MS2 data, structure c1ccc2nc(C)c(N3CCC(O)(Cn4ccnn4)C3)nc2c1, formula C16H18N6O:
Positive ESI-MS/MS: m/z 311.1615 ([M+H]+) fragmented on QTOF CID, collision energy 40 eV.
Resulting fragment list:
102.0346:8, 143.0612:100, 145.0768:15, 160.0881:9
172.0878:31, 184.0878:4, 186.1034:5, 212.1196:2
224.1192:11, 226.1353:3
CCS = 167.5
